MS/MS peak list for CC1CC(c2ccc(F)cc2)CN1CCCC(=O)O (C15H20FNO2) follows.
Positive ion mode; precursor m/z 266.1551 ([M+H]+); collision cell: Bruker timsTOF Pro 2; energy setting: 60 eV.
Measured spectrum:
69.0341|6 [C4H5O+] / 70.0661|4 [C4H8N+] / 77.0388|5 [C6H5+] / 83.0296|18 / 87.0443|10 [C4H7O2+] / 91.0547|9 [C7H7+] / 101.0386|11 [C8H5+] / 103.0543|7 [C8H7+] / 109.0452|100 [C7H6F+] / 115.0546|19 [C9H7+]
118.0656|5 [C8H8N+] / 121.0450|6 [C8H6F+] / 123.0611|9 [C8H8F+] / 128.0626|6 [C10H8+] / 133.0451|21 [C9H6F+] / 135.0483|4 [C8H6FN+] / 135.0608|10 [C9H8F+] / 146.0531|8 [C10H7F+] / 147.0608|9 [C10H8F+]
Ion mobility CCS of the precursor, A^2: 162.1
